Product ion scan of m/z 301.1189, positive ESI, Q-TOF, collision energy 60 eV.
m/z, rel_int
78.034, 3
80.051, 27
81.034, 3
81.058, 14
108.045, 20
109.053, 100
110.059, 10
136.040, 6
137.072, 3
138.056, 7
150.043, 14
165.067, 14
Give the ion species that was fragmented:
[M+H]+
Neutral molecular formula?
C16H16N2O4
Major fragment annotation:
109.053 C6H7NO+, 108.045 C6H6NO+, 80.051 C5H6N+
What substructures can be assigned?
carboxylic acid; amide; benzene ring; pyridine
Any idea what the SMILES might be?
Cn1cc(C(=O)NCC(C(=O)O)c2ccccc2)ccc1=O
